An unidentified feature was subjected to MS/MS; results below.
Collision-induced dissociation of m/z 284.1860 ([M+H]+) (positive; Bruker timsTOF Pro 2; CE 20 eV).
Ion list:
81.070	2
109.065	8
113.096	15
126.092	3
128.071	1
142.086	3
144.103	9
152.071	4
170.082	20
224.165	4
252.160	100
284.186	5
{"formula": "C15H25NO4", "smiles": "COC1(C(=O)N2CCC(CC(=O)O)CC2)CCCCC1"}
